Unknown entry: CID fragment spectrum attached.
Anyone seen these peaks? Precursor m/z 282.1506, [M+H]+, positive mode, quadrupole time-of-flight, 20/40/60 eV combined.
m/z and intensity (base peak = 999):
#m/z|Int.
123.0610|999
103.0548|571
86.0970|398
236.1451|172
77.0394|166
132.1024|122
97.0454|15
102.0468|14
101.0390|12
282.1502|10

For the [M+H]+ case the neutral comes to 282.1506 - 1.0073 = 281.1433 Da.
Filtering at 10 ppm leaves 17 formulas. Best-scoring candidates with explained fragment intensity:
C12H21F2NO4 -1.9 ppm, 76%
C15H20FNO3 +2.1 ppm, 100%
C18H19NO2 +6.2 ppm, 59%
C13H17F2N5 -6.7 ppm, 95%
C8H17F2N7O2 +7.6 ppm, 76%
Under C15H20FNO3, m/z 132.1024 reads as C6H14NO2+; under C13H17F2N5 it has no valid formula.
Highest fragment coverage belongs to C15H20FNO3, which deviates by +2.1 ppm and has RDBE 6.
Taking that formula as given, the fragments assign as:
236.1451 C14H19FNO+, loss of formic acid (or H2O + CO) (CH2O2)
132.1024 C6H14NO2+, loss of C9H7FO
123.0610 C8H8F+, loss of C7H13NO3
103.0548 C8H7+, loss of C7H14FNO3
86.0970 C5H12N+, loss of C10H9FO3; leucine/isoleucine immonium
Interpreted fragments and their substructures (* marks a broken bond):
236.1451 *C(NC(=O)C(C)c1ccccc1F)C(C)CC
132.1024 *NC(C(=O)O)C(C)CC
123.0610 *C(C)c1ccccc1F
103.0548 *c1ccccc1C(*)C
Candidate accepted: CCC(C)C(NC(=O)C(C)c1ccccc1F)C(=O)O, C15H20FNO3.
